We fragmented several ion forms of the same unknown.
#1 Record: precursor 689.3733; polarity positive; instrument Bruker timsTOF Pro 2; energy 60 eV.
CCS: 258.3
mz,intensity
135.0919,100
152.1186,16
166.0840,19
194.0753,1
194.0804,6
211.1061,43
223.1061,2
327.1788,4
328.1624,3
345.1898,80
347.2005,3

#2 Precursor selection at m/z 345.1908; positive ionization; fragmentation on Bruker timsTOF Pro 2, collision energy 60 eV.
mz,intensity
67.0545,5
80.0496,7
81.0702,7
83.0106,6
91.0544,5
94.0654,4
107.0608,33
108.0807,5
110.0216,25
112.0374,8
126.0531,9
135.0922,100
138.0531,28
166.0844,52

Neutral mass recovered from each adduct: 344.1830 from 689.3733 as [2M+H]+, 344.1835 from 345.1908 as [M+H]+.
Formula	C16H23F3N4O
Fragments	from the [M+H]+ precursor, 166.0844 C7H11F3N+, 138.0531 C5H7F3N+, 135.0922 C8H11N2+, 110.0216 C3H3F3N+, 107.0608 C6H7N2+
Smiles	O=C(NCc1[nH]nc2c1CCCC2)C1CCCN(CC(F)(F)F)C1
